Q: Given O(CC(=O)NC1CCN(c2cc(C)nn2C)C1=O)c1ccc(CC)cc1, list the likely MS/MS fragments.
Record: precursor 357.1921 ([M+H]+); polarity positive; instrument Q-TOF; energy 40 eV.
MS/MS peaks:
**abundant (> 30 %)** 124.0875 [C6H10N3+], 193.1090 [C9H13N4O+]
**less abundant (5–30 %)** 138.0668 [C6H8N3O+], 150.1033 [C8H12N3+], 178.0982 [C9H12N3O+], 221.1038 [C10H13N4O2+], 357.1932 [C19H25N4O3+]
